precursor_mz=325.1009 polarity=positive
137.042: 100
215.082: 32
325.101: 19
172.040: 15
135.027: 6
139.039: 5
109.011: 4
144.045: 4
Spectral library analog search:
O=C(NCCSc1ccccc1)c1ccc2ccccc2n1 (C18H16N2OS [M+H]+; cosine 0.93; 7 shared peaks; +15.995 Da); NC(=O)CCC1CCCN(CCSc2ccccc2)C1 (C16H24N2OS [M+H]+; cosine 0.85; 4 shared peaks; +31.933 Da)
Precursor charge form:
[M+H]+
Monoisotopic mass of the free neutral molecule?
324.0932
Which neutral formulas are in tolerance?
C18H16N2O2S (+1.2 ppm), C15H20ClF3S (+3.1 ppm), C12H18F2N2O4S (-5.9 ppm); 71 CHNOPSFCl formulas within 10 ppm
Which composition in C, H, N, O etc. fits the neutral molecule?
C18H16N2O2S
Which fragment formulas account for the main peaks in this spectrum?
215.082 C12H11N2O2+, 172.040 C10H6NO2+, 137.042 C8H9S+
Moieties:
amide; thioether; benzene ring; pyridine
Candidate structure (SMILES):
O=C(NCCSc1ccccc1)c1cc2ccccc2c(=O)[nH]1
MS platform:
Bruker timsTOF Pro 2
Energy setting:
20 eV
Collision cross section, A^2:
174.5
